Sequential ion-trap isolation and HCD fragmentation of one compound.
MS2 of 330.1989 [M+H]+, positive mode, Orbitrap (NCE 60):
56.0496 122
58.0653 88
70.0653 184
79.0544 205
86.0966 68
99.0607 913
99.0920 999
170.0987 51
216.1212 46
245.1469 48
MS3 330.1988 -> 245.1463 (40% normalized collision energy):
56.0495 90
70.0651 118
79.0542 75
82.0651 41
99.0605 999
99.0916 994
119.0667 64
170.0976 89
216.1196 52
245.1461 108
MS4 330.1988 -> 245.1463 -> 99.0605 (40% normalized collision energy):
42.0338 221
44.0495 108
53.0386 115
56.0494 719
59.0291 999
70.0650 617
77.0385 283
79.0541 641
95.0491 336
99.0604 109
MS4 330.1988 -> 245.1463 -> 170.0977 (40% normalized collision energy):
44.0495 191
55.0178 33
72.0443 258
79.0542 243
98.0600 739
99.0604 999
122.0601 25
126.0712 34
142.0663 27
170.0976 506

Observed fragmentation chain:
C16H26F2N3O2+ -(C4H7NO)-> C12H19F2N2O+ -(C6H11FN2O)-> C6H8F+
C16H26F2N3O2+ -(C4H7NO)-> C12H19F2N2O+ -(C3H6FN)-> C9H13FNO+
Elemental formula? C16H25F2N3O2. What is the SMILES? O=C(CN1CCN(C(=O)C2CCCC(F)(F)C2)CC1)NC1CC1.
